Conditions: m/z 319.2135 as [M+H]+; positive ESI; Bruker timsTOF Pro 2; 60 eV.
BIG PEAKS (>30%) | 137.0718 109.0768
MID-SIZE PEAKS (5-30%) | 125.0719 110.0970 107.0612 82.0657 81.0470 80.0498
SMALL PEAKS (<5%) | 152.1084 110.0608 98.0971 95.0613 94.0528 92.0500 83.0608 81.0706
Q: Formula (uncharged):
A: C17H26N4O2
Q: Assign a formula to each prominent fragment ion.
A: 137.0718 C7H9N2O+; 109.0768 C6H9N2+; 81.0470 C4H5N2+
Q: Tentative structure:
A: O=C1CCCN1C1CCCN(Cc2cnc3n2CCOC3)CC1
Q: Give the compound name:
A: 1-[1-({5H,6H,8H-imidazo[2,1-c][1,4]oxazin-3-yl}methyl)azepan-4-yl]pyrrolidin-2-one
